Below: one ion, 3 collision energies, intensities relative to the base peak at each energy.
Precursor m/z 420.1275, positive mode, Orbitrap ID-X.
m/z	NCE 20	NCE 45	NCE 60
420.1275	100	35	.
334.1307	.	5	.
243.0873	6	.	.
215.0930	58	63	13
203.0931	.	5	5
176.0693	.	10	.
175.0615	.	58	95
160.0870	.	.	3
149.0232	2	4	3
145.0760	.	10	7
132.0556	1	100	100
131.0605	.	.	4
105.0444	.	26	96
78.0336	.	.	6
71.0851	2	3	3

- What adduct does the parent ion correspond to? [M+H]+
- What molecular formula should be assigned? C19H16F3N5O3
- SMILES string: FC(F)(F)Oc1ccc(NC(=O)Cn2nc(-c3cccnc3)n(C3CC3)c2=O)cc1
